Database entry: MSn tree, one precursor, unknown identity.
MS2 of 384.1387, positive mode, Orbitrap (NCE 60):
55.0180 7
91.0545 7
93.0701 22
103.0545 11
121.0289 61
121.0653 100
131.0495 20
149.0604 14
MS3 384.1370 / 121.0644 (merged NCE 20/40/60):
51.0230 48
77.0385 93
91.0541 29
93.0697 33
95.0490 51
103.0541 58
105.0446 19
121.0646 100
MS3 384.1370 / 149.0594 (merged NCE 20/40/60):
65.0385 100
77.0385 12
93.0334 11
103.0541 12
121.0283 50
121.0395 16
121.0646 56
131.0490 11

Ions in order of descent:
C20H22N3O3S+, minus C12H13N3O2S gives C8H9O+
C20H22N3O3S+, minus C11H13N3OS gives C9H9O2+
1. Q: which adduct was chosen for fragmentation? [M+H]+
2. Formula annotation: C20H21N3O3S
3. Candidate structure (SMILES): CCOc1ccccc1C(=O)N1CCC(c2nnc(-c3ccsc3)o2)CC1
